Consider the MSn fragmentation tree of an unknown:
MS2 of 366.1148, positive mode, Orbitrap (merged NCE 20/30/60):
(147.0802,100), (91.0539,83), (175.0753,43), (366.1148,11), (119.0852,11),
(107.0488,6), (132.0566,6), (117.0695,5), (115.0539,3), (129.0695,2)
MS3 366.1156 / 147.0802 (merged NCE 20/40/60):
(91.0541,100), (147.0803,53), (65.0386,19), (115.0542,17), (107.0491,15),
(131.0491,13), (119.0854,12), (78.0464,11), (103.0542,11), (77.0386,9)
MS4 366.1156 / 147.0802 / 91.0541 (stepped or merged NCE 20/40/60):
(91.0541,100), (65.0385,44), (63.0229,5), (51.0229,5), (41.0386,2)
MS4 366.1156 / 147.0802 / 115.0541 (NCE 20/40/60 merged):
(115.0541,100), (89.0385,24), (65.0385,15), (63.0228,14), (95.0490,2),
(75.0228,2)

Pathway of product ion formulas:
C21H20NO3S+, minus C11H9NO2S gives C10H11O+, minus C3H4O gives C7H7+
C21H20NO3S+, minus C11H9NO2S gives C10H11O+, minus CH4O gives C9H7+
1. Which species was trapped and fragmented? [M+H-H2O]+
2. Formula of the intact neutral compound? C21H21NO4S
3. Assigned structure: COc1ccccc1C1(C(=O)NCC(O)(c2ccsc2)c2ccco2)CC1
